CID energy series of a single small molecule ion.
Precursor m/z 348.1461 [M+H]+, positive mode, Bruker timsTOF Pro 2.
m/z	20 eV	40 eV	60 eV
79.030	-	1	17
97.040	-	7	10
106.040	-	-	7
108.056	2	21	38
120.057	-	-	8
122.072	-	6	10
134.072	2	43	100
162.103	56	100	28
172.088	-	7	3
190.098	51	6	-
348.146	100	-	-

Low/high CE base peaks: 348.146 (C19H18N5O2+) / 134.072 (C7H8N3+).
FRAGMENTS: 162.103 C9H12N3+, 134.072 C7H8N3+, 108.056 C5H6N3+, 97.040 C4H5N2O+, 79.030 C4H3N2+
FORMULA: C19H17N5O2
SMILES: c1cnc(N2CCCC(c3nc(-c4cc5ccccc5o4)no3)C2)nc1
